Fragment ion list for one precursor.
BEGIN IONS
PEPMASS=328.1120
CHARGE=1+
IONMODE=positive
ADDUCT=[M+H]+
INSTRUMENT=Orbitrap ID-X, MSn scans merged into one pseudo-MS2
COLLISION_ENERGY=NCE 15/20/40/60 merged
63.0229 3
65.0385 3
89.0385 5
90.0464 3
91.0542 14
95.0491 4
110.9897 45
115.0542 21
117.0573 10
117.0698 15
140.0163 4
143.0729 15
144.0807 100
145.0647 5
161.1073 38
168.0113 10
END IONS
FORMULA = C17H17N3O2S
SMILES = O=C(CNC(=O)c1cccs1)NCCc1c[nH]c2ccccc12
